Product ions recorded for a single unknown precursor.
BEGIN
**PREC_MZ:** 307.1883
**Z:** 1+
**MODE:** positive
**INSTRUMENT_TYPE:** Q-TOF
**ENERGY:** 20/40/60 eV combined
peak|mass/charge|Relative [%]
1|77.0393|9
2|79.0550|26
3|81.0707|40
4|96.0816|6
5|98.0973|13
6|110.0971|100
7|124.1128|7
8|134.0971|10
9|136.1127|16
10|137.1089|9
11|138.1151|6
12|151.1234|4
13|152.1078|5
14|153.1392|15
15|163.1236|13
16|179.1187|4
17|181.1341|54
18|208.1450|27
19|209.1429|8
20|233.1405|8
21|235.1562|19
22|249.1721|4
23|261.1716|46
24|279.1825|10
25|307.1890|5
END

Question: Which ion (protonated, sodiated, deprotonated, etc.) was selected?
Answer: [M+H]+
Question: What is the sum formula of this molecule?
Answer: C14H22N6O2
Question: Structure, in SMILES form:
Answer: CCc1noc(CNC2CCCCC2n2cc(CO)nn2)n1
Question: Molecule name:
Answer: {1-[(1R,2S)-2-{[(3-ethyl-1,2,4-oxadiazol-5-yl)methyl]amino}cyclohexyl]-1H-1,2,3-triazol-4-yl}methanol
